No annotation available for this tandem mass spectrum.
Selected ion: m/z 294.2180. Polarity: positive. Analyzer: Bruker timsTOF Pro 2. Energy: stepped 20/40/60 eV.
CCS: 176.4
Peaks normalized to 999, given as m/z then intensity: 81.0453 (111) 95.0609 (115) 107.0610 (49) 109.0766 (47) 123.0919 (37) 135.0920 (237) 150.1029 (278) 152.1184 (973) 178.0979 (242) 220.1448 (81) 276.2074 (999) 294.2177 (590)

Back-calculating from [M+H]+, 294.2180 - 1.0073 yields a neutral mass of 293.2107 Da.
Exam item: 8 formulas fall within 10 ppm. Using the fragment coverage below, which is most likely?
C16H27N3O2 +1.4 ppm, 100%
C14H32NO3P -4.3 ppm, 34%
C15H32ClNO2 -4.9 ppm, 34%
C9H24FN9O +6.6 ppm, 34%
The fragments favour C16H27N3O2 (+1.4 ppm; RDBE 5).
Diagnostic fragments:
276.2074 C16H26N3O+, loss of water (H2O)
178.0979 C9H12N3O+, loss of C7H16O
152.1184 C8H14N3+, loss of C8H14O2
150.1029 C8H12N3+, loss of C8H16O2
135.0920 C8H11N2+, loss of C8H17NO2
Rough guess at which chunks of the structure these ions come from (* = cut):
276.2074 *C(CC(=O)N1CCC(c2ccn[nH]2)CC1)CC(C)(C)C
178.0979 *C(=O)N1CCC(c2ccn[nH]2)CC1
152.1184 *N1CCC(c2ccn[nH]2)CC1
150.1029 *N1CCC(c2ccn[nH]2)CC1
Identified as CC(C)(C)CC(O)CC(=O)N1CCC(c2ccn[nH]2)CC1 (molecular formula C16H27N3O2).
